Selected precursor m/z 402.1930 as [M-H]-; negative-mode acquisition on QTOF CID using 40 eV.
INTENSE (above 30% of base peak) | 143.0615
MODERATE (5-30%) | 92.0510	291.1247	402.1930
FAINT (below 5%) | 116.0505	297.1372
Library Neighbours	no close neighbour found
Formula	C23H25N5O2
Fragments	291.1247 C17H15N4O-; 143.0615 C9H7N2-; 92.0510 C6H6N-
Smiles	NC(=O)C1CCCN(Cc2ccccc2NC(=O)c2ccn(-c3ccccc3)n2)C1
